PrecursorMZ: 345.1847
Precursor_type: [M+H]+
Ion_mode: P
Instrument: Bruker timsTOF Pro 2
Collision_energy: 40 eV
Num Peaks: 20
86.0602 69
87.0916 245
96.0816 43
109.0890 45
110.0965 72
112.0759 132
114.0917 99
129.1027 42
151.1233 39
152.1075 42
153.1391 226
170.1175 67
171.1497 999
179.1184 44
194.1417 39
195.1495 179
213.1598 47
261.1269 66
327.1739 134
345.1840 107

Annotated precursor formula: C16H29N2O4S+
What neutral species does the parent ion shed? H2O (water) to 327.1739
Formula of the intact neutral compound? C16H28N2O4S
Total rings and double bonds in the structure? 4
SMILES: O=C(CS(=O)(=O)C1CCCC1)N1CCN(C2CCCC2O)CC1
